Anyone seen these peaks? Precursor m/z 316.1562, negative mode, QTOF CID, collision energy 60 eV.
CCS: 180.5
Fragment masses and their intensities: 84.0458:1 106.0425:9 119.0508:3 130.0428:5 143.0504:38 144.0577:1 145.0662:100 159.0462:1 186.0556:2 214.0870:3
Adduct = [M-H]-
Formula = C18H23NO4
Smiles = COc1ccc(CC2CCCCN2C(=O)C2CC2C(=O)O)cc1
